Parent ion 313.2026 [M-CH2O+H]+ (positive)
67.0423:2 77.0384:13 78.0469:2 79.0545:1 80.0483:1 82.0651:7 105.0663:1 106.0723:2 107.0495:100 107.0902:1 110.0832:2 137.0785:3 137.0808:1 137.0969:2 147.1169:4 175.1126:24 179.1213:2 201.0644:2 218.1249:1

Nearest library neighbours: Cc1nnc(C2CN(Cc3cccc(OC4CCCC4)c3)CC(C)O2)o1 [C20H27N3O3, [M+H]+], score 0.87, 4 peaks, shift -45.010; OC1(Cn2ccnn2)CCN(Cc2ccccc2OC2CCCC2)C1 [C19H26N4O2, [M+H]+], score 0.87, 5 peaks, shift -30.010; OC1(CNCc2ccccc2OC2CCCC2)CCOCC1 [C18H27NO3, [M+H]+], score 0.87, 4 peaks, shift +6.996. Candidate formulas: C19H26N4O2 (+0.9 ppm), C14H26F4N4O (+4.7 ppm), C14H32FN2O4P (-7.3 ppm), C15H22N10 (+8.8 ppm); 33 CHNOPSFCl formulas within 10 ppm. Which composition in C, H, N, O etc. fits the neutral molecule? C19H26N4O2. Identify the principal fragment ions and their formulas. 175.1126 C12H15O+, 147.1169 C11H15+, 107.0495 C7H7O+, 82.0651 C5H8N+, 77.0384 C6H5+. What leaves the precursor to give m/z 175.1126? C6H10N4. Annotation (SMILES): C1CCC(Oc2cccc(CN3CC(OC)C(c4c[nH]nn4)C3)c2)C1. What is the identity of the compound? 4-[(3S,4S)-1-{[3-(cyclopentyloxy)phenyl]methyl}-4-methoxypyrrolidin-3-yl]-1H-1,2,3-triazole. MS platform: Bruker timsTOF Pro 2. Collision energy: 40 eV. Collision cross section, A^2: 183.0.
